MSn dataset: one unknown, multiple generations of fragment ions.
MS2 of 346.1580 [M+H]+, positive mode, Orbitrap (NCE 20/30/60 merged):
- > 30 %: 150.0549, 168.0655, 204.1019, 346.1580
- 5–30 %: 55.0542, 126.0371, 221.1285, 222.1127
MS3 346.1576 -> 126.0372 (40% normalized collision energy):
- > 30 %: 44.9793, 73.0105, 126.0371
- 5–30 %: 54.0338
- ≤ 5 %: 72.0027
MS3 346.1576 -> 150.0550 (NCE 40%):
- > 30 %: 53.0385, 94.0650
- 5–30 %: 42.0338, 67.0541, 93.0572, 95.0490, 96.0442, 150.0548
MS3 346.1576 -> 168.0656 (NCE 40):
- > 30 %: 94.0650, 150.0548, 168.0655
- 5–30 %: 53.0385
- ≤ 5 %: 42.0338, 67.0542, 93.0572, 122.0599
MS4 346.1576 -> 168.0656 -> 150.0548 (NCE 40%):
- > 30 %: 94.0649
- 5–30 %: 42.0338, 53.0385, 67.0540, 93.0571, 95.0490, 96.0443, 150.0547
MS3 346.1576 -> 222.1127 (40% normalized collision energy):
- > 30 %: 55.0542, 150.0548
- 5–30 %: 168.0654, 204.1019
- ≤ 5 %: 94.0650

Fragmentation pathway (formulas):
C18H24N3O2S+ -(C12H16N2O2)-> C6H8NS+
C18H24N3O2S+ -(C10H16N2S)-> C8H8NO2+
Q: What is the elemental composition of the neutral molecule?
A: C18H23N3O2S
Q: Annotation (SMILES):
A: Cc1nc(CCNC(=O)c2c(C)cc(C)n(CC3CC3)c2=O)cs1
